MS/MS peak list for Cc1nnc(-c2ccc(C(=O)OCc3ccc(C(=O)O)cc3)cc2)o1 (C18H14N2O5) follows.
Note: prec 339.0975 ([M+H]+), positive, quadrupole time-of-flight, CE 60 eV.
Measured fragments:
+++ (30-100%):
107.0498 [C7H7O+], 121.0290 [C7H5O2+], 135.0445 [C8H7O2+], 149.0238 [C8H5O3+]
++ (5-30%):
77.0393 [C6H5+], 89.0393 [C7H5+], 90.0361, 162.0556
CCS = 192.4
